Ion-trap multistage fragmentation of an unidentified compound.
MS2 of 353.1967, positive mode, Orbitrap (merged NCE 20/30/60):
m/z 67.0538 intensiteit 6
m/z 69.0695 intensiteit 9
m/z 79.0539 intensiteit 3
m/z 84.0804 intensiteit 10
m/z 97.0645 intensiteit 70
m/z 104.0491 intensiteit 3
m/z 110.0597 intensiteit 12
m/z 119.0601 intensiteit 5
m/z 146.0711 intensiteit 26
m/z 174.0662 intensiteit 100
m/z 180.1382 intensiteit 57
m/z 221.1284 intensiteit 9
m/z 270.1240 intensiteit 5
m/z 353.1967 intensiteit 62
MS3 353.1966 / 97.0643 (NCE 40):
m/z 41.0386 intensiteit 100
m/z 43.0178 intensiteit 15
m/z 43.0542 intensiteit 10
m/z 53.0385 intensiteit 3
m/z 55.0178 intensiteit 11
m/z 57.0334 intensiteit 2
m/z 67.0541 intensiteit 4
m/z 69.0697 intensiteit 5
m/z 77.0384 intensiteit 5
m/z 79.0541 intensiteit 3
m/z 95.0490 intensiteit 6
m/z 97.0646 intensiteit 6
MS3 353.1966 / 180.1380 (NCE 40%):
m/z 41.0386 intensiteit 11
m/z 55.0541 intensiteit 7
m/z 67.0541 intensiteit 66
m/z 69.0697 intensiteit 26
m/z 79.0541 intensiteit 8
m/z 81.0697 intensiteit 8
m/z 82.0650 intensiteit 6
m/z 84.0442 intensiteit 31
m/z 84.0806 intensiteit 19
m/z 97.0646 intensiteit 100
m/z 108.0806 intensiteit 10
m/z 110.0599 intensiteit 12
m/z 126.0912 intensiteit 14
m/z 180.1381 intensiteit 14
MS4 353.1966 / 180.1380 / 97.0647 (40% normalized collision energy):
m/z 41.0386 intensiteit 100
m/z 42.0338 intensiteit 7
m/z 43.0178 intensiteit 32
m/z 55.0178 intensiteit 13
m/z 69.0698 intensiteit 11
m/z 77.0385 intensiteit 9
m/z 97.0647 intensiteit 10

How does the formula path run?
C20H25N4O2+, minus C14H16N4O gives C6H9O+
C20H25N4O2+, minus C9H7N3O gives C11H18NO+, minus C5H9N gives C6H9O+
ADDUCT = [M+H]+
FORMULA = C20H24N4O2
SMILES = CC1(C)CC1C(=O)N1CCC(Oc2ncc(-c3ccncc3)cn2)CC1
